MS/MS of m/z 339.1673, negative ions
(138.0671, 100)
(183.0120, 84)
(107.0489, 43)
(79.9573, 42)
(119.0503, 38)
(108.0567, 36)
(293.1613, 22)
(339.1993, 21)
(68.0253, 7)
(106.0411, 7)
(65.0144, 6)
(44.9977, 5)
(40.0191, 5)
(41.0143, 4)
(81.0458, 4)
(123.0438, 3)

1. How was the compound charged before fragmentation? [M+HCOO]-
2. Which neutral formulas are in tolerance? C14H22N4O3 (-0.3 ppm), C12H24F2N4S (+0.4 ppm), C13H26O7 (+4.2 ppm); 7 CHNOPSFCl formulas within 5 ppm
3. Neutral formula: C14H22N4O3
4. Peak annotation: 138.0671 C6H8N3O-; 108.0567 C5H6N3-; 107.0489 C5H5N3-
5. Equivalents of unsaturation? 6
6. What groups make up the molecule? methoxy; urea; pyrimidine
7. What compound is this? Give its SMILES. COCc1cc(NC(=O)NC2CCOC(C)(C)C2)ncn1
8. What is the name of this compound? 1-(2,2-dimethyloxan-4-yl)-3-[6-(methoxymethyl)pyrimidin-4-yl]urea
9. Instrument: Orbitrap ID-X, MSn scans merged into one pseudo-MS2
10. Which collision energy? NCE 20/40/60 merged
